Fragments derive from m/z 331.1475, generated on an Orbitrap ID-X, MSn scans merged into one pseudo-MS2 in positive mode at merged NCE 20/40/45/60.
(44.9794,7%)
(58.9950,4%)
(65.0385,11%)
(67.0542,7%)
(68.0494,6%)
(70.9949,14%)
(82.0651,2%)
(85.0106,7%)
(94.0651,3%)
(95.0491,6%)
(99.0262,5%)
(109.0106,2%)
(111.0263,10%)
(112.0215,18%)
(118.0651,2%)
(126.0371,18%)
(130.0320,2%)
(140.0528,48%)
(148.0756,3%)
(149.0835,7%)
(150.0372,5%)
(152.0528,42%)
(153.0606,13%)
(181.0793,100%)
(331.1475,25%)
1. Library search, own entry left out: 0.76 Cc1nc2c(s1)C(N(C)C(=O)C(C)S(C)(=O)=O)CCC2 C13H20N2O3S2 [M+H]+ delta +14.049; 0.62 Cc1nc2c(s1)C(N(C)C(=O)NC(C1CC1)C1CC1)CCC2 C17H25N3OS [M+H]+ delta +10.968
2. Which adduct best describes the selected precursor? [M+H]+
3. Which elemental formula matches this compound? C18H22N2O2S
4. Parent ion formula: C18H23N2O2S+
5. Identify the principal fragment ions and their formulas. 181.0793 C9H13N2S+, 152.0528 C8H10NS+, 140.0528 C7H10NS+
6. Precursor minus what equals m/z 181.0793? C9H10O2
7. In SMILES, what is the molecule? Cc1cccc(OCC(=O)N(C)C2CCCc3nc(C)sc32)c1
